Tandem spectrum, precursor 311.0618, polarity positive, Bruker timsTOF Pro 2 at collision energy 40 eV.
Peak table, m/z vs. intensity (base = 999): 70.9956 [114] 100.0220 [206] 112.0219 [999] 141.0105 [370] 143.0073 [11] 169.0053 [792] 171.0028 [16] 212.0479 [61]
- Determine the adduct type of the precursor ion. [M+H]+
- Identify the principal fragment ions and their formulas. 169.0053 C8H6ClO2+; 141.0105 C7H6ClO+; 112.0219 C5H6NS+
- Neutral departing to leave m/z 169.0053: C6H10N2S
- Which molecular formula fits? C14H15ClN2O2S
- double_bond_equivalents: 8
- Best-matching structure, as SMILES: Cc1ncc(CN(C)Cc2ccc(C(=O)O)c(Cl)c2)s1
